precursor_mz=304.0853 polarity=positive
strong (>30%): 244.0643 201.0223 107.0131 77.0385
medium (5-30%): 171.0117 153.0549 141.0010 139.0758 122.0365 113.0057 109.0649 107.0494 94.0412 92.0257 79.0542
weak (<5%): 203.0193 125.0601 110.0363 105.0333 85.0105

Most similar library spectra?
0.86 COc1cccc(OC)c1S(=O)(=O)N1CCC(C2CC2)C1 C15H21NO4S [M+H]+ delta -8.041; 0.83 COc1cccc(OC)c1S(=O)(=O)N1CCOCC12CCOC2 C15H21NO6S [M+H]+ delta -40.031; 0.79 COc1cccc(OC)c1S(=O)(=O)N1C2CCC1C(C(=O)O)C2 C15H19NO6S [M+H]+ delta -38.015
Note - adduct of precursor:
[M+H]+
Calculate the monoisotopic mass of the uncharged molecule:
303.0777
Formulas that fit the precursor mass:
C12H17NO6S (+1.2 ppm), C9H15F2NO8 (+4.8 ppm), C13H10F5N3 (-4.8 ppm), C13H13ClF3N3 (+9.9 ppm); 51 CHNOPSFCl formulas within 10 ppm
What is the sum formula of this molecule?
C12H17NO6S
Assign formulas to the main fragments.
244.0643 C10H14NO4S+; 201.0223 C8H9O4S+; 171.0117 C7H7O3S+; 141.0010 C6H5O2S+; 122.0365 C7H6O2+; 107.0494 C7H7O+; 92.0257 C6H4O+; 77.0385 C6H5+
Which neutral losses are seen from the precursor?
C2H4O2 (acetic acid) to 244.0643
Give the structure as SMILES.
COc1cccc(OC)c1S(=O)(=O)N(C)CCC(=O)O
What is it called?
3-(N-methyl-2,6-dimethoxybenzenesulfonamido)propanoic acid
Instrument:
Bruker timsTOF Pro 2
Energy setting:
20/40/60 eV combined
Collision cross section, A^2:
158.2
